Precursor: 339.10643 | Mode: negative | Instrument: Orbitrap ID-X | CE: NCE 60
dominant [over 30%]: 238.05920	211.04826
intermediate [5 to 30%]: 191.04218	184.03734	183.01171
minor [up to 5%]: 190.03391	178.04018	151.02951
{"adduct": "[M-H]-", "formula": "C15H15F3N4O2", "fragments": "238.05920 C11H7F3N3-; 151.02951 C10H3N2-", "smiles": "CC(CO)NC(=O)Nc1cnc(-c2cccc(C(F)(F)F)c2)cn1"}
